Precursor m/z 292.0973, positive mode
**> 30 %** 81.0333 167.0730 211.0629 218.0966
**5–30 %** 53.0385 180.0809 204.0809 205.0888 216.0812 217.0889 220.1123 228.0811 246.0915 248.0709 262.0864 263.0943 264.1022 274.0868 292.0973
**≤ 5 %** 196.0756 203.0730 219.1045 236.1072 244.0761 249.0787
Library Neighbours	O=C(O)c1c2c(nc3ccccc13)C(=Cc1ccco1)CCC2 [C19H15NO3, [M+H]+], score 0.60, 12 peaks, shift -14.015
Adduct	[M+H]+
Formula	C18H13NO3
Fragments	263.0943 C17H13NO2+, 262.0864 C17H12NO2+, 246.0915 C17H12NO+, 218.0966 C16H12N+, 217.0889 C16H11N+, 211.0629 C13H9NO2+, 204.0809 C15H10N+, 167.0730 C12H9N+
Neutral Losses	CH2O (formaldehyde) to 262.0864, CH2O2 (formic acid (or H2O + CO)) to 246.0915
Rdbe	13
Smiles	O=C(O)c1c2c(nc3ccccc13)C(=Cc1ccco1)CC2
Instrument	Orbitrap ID-X
Collision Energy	60% (normalized)
